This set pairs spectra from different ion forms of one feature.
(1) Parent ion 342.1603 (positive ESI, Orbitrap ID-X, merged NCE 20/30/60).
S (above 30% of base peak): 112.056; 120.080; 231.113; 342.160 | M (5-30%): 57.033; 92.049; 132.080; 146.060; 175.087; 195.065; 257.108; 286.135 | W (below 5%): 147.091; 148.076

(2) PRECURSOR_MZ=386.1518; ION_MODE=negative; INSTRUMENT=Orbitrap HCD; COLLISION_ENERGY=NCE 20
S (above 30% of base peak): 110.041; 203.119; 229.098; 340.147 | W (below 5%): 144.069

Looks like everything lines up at 341.1530 from 342.1603 as [M+H]+, 341.1536 from 386.1518 as [M+HCOO]- neutral.
formula	C19H20FN3O2
fragments	from the [M+HCOO]- precursor, 340.147 C19H19FN3O2-, 229.098 C13H13N2O2-, 203.119 C12H15N2O-, 110.041 C6H5FN-
smiles	CCC(=O)N1CCc2ccc(NC(=O)Nc3ccccc3F)cc2C1
